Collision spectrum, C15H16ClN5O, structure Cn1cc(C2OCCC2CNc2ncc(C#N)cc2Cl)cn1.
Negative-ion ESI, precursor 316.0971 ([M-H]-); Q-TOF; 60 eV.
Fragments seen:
65.0140 2
89.0155 17
116.0261 100
152.0038 10
CCS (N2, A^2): 173.6
